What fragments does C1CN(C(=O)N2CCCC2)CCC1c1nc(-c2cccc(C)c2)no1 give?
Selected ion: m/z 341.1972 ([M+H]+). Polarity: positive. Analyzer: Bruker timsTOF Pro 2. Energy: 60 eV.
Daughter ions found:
strong (>30%): 91.055 [C7H7+] 98.061 [C5H8NO+] 159.056 [C9H7N2O+]
medium (5-30%): 131.061 [C8H7N2+]
weak (<5%): 159.092 [C10H11N2+]
Ion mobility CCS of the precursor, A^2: 181.5
